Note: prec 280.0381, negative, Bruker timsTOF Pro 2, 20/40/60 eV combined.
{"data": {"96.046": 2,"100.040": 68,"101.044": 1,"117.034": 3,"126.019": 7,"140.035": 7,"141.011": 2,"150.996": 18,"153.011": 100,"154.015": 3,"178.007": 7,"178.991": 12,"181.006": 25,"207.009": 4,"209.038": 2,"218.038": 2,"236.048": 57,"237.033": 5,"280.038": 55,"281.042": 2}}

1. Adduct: [M-H]-
2. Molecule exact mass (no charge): 281.0455
3. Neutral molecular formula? C13H12ClNO4
4. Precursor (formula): C13H11ClNO4-
5. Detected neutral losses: CO2 (carbon dioxide) to 236.048
6. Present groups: carboxylic acid, amide, benzene ring, aryl chloride
7. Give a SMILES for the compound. O=C(NC1(C(=O)O)CC1)C1Cc2cc(Cl)ccc2O1
